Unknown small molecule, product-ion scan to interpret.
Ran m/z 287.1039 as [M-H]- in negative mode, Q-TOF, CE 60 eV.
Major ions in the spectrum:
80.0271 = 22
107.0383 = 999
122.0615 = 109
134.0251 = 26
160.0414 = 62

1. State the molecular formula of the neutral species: C15H16N2O4
2. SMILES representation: COc1cccc(NC(=O)CCNC(=O)c2ccoc2)c1
3. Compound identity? 3-[(furan-3-yl)formamido]-N-(3-methoxyphenyl)propanamide
